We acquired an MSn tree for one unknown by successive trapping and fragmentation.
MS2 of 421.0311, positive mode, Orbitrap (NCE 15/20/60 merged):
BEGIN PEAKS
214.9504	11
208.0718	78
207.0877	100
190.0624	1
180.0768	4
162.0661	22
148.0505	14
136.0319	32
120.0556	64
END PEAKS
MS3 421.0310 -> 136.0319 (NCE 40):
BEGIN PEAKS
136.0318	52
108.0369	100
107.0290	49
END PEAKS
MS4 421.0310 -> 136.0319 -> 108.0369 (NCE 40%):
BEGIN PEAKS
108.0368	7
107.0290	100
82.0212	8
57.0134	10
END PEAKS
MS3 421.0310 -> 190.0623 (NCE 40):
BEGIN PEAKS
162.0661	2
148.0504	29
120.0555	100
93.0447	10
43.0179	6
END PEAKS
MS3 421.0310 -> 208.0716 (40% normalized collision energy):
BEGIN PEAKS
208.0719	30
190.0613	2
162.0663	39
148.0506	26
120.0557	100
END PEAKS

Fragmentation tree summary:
C17H15BrFN4O3+ -(C9H10BrN4O2)-> C8H5FO+ -(CO)-> C7H5F+
1. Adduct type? [M+H]+
2. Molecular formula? C17H14BrFN4O3
3. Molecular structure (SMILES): Cc1oc(-c2cnn(C)c2)nc1C(=O)NC1COc2cc(F)c(Br)cc21
